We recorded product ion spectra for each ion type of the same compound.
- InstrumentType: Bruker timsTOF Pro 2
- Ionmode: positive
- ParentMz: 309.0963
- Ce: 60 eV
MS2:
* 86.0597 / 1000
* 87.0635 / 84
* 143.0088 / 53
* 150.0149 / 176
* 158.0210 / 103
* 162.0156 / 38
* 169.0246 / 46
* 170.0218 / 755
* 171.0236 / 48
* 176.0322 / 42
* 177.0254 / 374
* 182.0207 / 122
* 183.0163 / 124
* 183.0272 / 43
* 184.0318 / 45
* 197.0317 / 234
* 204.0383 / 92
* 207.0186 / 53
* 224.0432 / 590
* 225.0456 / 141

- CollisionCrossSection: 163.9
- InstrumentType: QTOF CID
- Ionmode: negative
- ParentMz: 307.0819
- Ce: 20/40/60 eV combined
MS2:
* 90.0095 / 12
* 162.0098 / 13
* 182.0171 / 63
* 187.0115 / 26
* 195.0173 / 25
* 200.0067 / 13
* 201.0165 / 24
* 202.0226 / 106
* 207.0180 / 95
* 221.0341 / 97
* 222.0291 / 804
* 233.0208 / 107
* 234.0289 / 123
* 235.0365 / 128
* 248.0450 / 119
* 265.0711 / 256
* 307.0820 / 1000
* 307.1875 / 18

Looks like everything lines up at 308.0890 from 309.0963 as [M+H]+, 308.0892 from 307.0819 as [M-H]- neutral.
1. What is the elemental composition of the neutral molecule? C14H11F3N4O
2. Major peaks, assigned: from the [M+H]+ precursor, 224.0432 C10H5F3N3+, 197.0317 C9H4F3N2+, 182.0207 C9H3F3N+, 177.0254 C9H3F2N2+, 86.0597 C4H8NO+
3. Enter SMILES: CC(=O)NCCNc1c(C#N)cnc2c(F)c(F)c(F)cc12
